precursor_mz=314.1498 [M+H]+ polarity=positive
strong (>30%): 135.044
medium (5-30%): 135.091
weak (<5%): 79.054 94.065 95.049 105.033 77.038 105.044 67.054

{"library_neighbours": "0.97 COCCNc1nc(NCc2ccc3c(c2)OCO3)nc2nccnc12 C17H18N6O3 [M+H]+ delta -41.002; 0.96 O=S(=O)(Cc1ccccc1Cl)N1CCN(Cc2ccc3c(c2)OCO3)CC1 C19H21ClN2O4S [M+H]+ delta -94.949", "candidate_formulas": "C17H19N3O3 (-0.4 ppm), C12H20ClN7O (+2.4 ppm), C10H19N9OS (-2.6 ppm), C10H25ClN5O2P (-2.9 ppm); 17 CHNOPSFCl formulas within 5 ppm", "formula": "C17H19N3O3", "smiles": "Cc1nc2c([nH]1)CC(C(=O)NCc1ccc3c(c1)OCO3)CC2", "instrument": "Orbitrap ID-X", "collision_energy": "NCE 60%"}
